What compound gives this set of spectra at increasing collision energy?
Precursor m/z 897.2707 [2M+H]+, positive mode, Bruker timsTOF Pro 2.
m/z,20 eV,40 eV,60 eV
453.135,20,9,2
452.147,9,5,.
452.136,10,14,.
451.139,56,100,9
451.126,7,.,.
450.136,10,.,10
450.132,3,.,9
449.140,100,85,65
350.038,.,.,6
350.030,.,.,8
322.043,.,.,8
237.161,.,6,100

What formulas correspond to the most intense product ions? 237.161 C13H21N2O2+
Which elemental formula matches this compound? C23H26Cl2N2O3
Give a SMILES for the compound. O=C(c1ccc(-c2cccc(Cl)c2Cl)o1)N1CCC(C(=O)N2CCCCCC2)CC1
Substance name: 1-{1-[5-(2,3-dichlorophenyl)furan-2-carbonyl]piperidine-4-carbonyl}azepane
